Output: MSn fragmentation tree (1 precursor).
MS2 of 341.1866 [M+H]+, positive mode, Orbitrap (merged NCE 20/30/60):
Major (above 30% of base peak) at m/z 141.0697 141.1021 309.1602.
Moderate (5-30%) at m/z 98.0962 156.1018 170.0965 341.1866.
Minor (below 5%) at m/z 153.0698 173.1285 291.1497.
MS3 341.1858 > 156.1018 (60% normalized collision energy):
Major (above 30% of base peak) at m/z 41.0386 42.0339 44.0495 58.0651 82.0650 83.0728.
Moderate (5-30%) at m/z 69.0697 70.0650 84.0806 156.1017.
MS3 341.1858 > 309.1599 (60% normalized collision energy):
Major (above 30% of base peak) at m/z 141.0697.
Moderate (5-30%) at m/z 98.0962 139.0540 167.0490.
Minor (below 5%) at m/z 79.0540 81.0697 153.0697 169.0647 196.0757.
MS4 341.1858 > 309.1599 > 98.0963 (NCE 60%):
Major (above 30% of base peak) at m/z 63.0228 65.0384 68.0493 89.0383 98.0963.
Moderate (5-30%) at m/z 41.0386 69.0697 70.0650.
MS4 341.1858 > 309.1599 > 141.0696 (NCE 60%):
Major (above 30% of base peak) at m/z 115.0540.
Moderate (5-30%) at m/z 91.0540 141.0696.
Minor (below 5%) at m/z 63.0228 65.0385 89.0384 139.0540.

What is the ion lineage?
C20H25N2O3+ -(C12H11NO)-> C8H14NO2+
C20H25N2O3+ -(CH4O)-> C19H21N2O2+ -(C13H9NO2)-> C6H12N+
C20H25N2O3+ -(CH4O)-> C19H21N2O2+ -(C8H12N2O2)-> C11H9+
Which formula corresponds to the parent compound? C20H24N2O3. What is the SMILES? COC(=O)N1CCC(CNC(=O)Cc2cccc3ccccc23)CC1.
